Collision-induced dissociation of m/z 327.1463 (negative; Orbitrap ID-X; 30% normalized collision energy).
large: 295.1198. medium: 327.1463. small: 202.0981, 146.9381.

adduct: [M-H]-
formula: C17H20N4O3
smiles: COc1cc[nH]c(=O)c1C(=O)Nc1cc(C2CC3CCC2C3)[nH]n1
name: N-(5-{bicyclo[2.2.1]heptan-2-yl}-1H-pyrazol-3-yl)-4-methoxy-2-oxo-1,2-dihydropyridine-3-carboxamide
